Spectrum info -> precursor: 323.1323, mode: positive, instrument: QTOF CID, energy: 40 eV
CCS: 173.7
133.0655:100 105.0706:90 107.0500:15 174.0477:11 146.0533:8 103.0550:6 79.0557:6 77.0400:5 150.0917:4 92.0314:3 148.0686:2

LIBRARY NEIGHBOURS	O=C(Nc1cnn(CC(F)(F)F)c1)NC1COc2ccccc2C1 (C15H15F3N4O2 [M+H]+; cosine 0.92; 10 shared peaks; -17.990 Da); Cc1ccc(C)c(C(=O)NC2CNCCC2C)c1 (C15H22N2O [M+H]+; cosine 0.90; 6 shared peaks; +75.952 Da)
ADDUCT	[M+H]+
FORMULA	C15H16F2N4O2
FRAGMENTS	174.0477 C6H6F2N3O+; 150.0917 C9H12NO+; 146.0533 C5H6F2N3+
SMILES	O=C(Nc1cnn(CC(F)F)c1)NC1COc2ccccc2C1
